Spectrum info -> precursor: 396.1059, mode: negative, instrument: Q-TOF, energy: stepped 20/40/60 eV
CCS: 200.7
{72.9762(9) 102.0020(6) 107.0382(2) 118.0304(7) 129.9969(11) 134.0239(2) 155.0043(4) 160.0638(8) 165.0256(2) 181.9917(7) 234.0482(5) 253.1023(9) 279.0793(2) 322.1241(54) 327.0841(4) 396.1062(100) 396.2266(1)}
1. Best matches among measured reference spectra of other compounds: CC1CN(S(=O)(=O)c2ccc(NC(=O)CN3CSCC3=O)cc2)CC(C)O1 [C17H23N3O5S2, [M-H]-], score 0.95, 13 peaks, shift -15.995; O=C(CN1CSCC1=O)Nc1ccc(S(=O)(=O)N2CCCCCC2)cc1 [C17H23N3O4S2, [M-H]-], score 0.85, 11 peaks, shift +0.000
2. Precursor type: [M-H]-
3. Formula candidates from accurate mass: C17H23N3O4S2 (+0.4 ppm), C16H19N3O9 (+2.6 ppm), C14H18F3N3O7 (+8.8 ppm), C22H23NO2S2 (-9.7 ppm), C19H21ClFNO5 (+9.9 ppm); 162 CHNOPSFCl formulas within 10 ppm
4. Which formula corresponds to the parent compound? C17H23N3O4S2
5. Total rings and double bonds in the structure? 8
6. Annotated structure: CC1CCN(S(=O)(=O)c2ccc(NC(=O)CN3CSCC3=O)cc2)CC1
7. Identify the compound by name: N-{4-[(4-methylpiperidin-1-yl)sulfonyl]phenyl}-2-(4-oxo-1,3-thiazolidin-3-yl)acetamide
